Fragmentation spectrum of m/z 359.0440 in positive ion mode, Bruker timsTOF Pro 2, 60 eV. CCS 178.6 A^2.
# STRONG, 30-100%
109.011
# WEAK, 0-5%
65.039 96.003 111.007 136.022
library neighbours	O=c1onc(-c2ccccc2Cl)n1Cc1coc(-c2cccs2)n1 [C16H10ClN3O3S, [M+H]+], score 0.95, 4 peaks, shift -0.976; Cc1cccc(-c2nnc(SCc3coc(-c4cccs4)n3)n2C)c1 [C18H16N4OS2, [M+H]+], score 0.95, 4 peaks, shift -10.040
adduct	[M+H]+
neutral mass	358.0358
formula	C16H11FN4OS2
smiles	Fc1ccccc1-c1nnc(SCc2coc(-c3cccs3)n2)[nH]1
name	3-(2-fluorophenyl)-5-({[2-(thiophen-2-yl)-1,3-oxazol-4-yl]methyl}sulfanyl)-4H-1,2,4-triazole
